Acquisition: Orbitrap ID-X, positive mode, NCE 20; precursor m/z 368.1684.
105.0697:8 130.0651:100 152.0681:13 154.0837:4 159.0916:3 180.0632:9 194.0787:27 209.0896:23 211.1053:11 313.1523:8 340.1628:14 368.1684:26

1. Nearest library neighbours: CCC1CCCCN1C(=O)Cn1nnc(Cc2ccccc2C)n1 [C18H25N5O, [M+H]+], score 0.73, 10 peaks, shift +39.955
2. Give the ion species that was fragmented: [M+H]+
3. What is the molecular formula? C17H20F3N5O
4. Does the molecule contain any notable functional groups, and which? amide, benzene ring, piperidine, trifluoromethyl
5. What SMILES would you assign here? Cc1ccc(Cc2nnn(CC(=O)N3CCCC(C(F)(F)F)C3)n2)cc1
